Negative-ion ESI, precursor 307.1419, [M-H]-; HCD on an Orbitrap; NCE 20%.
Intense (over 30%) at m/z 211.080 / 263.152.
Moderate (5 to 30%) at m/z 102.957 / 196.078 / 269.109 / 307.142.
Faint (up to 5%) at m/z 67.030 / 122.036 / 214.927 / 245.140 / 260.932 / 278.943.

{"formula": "C14H20N4O4", "fragments": "263.152 C13H19N4O2-; 122.036 C5H4N3O-; 67.030 C3H3N2-", "smiles": "C1CCCC1(CNC(=O)c1cc(C(=O)O)[nH]n1)C(=O)N(C)C"}
